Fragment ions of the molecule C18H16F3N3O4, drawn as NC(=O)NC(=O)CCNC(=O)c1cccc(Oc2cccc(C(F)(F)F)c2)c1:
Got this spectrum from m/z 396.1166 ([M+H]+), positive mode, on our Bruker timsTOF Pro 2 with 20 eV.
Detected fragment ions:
large (above 30% of base peak): [265.048 [C14H8F3O2+] 336.085 [C17H13F3NO3+]]
medium (5-30%): [294.075 [C15H11F3NO2+] 379.089 [C18H14F3N2O4+]]
small (below 5%): [282.074 [C14H11F3NO2+] 396.117 [C18H17F3N3O4+]]
Ion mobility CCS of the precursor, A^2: 189.5
